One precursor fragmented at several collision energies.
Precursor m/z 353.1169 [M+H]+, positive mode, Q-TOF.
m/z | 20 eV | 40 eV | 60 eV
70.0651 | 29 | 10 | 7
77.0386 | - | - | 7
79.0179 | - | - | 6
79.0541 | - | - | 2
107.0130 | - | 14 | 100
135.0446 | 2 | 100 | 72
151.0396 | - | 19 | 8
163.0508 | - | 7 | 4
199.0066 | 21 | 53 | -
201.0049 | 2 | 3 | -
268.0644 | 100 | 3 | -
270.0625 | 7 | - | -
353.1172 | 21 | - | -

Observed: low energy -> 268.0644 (C12H14NO4S+) base peak; high energy -> 107.0130 (C6H3O2+) base peak.
{"fragments": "268.0644 C12H14NO4S+; 199.0066 C8H7O4S+; 135.0446 C8H7O2+; 107.0130 C6H3O2+; 70.0651 C4H8N+", "formula": "C16H20N2O5S", "name": "1-(2,3-dihydro-1,4-benzodioxine-6-sulfonyl)-N-(prop-2-en-1-yl)pyrrolidine-2-carboxamide", "smiles": "C=CCNC(=O)C1CCCN1S(=O)(=O)c1ccc2c(c1)OCCO2"}
